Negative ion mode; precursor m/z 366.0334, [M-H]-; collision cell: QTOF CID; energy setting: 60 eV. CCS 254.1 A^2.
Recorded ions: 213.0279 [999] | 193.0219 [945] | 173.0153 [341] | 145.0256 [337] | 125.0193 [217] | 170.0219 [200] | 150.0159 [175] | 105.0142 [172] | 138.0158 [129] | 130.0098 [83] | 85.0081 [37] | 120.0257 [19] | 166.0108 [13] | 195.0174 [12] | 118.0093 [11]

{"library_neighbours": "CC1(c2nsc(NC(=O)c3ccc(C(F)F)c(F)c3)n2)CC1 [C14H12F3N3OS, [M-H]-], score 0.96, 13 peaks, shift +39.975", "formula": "C16H9F4N3OS", "fragments": "170.0219 C8H3F3N-, 150.0159 C8H2F2N-, 105.0142 C7H2F-", "groups": "amide, benzene ring, aryl fluoride", "smiles": "c1(F)ccc(C(=O)Nc2nc(-c3ccc(F)cc3)ns2)cc1C(F)F"}
